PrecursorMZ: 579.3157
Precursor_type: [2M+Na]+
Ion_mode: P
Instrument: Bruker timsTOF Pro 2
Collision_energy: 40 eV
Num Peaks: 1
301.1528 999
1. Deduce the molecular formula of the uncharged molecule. C15H22N2O3
2. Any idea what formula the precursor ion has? C30H44N4NaO6+
3. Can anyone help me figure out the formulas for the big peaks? 301.1528 C15H22N2NaO3+
